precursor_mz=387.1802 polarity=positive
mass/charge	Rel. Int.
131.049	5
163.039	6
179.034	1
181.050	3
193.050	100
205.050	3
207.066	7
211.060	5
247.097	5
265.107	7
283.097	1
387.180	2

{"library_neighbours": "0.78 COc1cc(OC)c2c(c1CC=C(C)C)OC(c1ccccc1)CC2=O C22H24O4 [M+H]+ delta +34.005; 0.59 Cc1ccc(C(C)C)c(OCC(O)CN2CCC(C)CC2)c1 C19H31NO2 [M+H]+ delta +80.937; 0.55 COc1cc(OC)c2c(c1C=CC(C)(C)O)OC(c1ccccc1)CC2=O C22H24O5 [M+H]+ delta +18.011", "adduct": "[M+H]+", "neutral_mass": "386.1729", "formula": "C22H26O6", "class": "Flavans", "smiles": "COc1cc(OC)c2c(c1CC(O)C(C)(C)O)OC(c1ccccc1)CC2=O", "instrument": "Orbitrap ID-X", "collision_energy": "NCE 45%"}
